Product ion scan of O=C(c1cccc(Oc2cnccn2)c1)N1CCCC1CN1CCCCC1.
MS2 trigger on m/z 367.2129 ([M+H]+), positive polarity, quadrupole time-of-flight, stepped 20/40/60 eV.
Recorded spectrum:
116.050 [5] C8H6N+
143.062 [6] C9H7N2+
171.056 [45] C10H7N2O+
199.051 [47] C11H7N2O2+
254.130 [3] C15H16N3O+
282.125 [100] C16H16N3O2+
367.214 [94] C21H27N4O2+
CCS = 195.5
